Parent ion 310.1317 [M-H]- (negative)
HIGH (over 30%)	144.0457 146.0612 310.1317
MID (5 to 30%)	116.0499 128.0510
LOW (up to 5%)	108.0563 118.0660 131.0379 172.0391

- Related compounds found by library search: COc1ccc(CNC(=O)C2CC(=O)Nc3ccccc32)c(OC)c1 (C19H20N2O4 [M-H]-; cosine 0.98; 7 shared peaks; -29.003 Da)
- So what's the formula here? C16H17N5O2
- Annotation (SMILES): O=C1CC(C(=O)NCc2nnc3n2CCC3)c2ccccc2N1
- Instrument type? Bruker timsTOF Pro 2
- CE: stepped 20/40/60 eV
- Collision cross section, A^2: 169.6
